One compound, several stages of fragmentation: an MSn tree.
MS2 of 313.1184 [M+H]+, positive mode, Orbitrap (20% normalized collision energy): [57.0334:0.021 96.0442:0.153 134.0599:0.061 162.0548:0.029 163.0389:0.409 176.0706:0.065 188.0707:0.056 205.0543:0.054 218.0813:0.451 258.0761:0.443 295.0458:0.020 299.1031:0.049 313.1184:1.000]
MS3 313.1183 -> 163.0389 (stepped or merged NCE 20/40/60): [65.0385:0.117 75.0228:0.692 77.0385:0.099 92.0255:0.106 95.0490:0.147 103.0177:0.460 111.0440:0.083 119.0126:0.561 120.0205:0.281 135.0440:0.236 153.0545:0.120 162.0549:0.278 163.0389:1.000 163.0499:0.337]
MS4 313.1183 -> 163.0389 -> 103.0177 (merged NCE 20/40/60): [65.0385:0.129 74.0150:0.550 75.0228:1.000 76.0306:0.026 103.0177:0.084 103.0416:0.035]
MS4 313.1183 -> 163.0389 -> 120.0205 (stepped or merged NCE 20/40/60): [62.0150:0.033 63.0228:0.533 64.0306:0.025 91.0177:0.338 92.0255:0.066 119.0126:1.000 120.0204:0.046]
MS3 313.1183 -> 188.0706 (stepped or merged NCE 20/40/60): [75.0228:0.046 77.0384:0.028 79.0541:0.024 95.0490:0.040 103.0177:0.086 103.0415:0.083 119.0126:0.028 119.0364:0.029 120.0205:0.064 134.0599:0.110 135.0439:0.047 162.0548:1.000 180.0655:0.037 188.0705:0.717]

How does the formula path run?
C17H17N2O4+ -(C8H10N2O)-> C9H7O3+ -(C2H4O2)-> C7H3O+
C17H17N2O4+ -(C8H10N2O)-> C9H7O3+ -(C2H3O)-> C7H4O2+
C17H17N2O4+ -(C6H7NO2)-> C11H10NO2+
Formula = C17H16N2O4
Smiles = c1cncc(OC2CN(C(=O)c3ccc(C(=O)OC)cc3)C2)c1
Name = methyl 4-[3-(pyridin-3-yloxy)azetidine-1-carbonyl]benzoate
